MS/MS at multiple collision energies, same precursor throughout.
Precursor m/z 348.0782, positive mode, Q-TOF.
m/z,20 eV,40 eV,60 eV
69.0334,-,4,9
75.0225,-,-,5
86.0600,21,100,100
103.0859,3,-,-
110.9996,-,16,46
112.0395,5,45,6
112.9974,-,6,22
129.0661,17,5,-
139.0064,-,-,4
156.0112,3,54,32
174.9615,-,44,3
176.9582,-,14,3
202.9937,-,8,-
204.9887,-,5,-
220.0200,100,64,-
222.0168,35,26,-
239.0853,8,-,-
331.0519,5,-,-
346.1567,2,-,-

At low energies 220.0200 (C8H11ClNO2S+) dominates the spectrum; 86.0600 (C4H8NO+) does so at high energies.
ADDUCT	[M+H]+
FORMULA	C13H18ClN3O4S
SMILES	NC(=O)CCCNC(=O)NCCS(=O)(=O)c1ccc(Cl)cc1
NAME	4-({[2-(4-chlorobenzenesulfonyl)ethyl]carbamoyl}amino)butanamide
